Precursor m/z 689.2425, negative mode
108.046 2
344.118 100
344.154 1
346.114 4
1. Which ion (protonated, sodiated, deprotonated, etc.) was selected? [2M-H]-
2. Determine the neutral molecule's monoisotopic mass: 345.1244
3. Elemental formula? C18H20ClN3O2
4. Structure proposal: Cc1cc(=O)[nH]cc1C(=O)NCC1CCN(c2ccc(Cl)cc2)C1
5. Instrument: Bruker timsTOF Pro 2
6. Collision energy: 40 eV
7. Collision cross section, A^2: 273.8
